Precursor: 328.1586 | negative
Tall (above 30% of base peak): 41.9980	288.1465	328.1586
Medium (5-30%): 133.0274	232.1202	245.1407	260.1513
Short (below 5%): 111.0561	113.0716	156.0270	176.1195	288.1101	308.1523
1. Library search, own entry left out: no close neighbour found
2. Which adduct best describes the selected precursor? [M-H]-
3. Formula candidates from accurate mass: C14H21F2N5O2 (-1.4 ppm), C10H28N5O3PS (+2.5 ppm), C9H27N7O2S2 (-2.7 ppm); 17 CHNOPSFCl formulas within 5 ppm
4. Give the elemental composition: C14H21F2N5O2
5. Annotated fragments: 288.1465 C14H18N5O2-; 245.1407 C13H17N4O-; 41.9980 CNO-
6. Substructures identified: lactam, urea, piperazine, pyrazole
7. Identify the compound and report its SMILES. CC(C)Cn1ncc(NC(=O)N2CCNC(=O)C2C)c1C(F)F
8. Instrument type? Orbitrap ID-X
9. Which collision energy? merged NCE 20/30/60
